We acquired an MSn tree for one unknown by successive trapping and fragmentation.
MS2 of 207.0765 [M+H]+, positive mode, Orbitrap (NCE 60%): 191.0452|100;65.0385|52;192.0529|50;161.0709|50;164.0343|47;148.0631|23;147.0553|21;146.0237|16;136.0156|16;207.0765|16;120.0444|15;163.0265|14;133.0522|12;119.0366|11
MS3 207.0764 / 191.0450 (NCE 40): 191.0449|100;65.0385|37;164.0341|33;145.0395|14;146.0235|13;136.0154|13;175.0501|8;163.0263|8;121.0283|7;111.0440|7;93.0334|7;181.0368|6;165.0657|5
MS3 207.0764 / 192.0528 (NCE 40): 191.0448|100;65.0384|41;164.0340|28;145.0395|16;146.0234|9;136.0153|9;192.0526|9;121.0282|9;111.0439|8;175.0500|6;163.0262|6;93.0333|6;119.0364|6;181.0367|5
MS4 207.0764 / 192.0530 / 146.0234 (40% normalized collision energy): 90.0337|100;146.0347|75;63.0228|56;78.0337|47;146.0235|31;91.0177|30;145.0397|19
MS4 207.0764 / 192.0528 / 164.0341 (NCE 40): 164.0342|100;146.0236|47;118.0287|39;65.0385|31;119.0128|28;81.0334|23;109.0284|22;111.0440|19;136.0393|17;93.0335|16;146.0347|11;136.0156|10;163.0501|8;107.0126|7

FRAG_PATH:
C10H11N2O3+, minus CH4 gives C9H7N2O3+
C10H11N2O3+, minus CH3 gives C9H8N2O3+, minus CH4NO gives C8H4NO2+
C10H11N2O3+, minus CH3 gives C9H8N2O3+, minus CH2N gives C8H6NO3+
Formula: C10H10N2O3
Smiles: CN(C)c1nc2cc(C(=O)O)ccc2o1
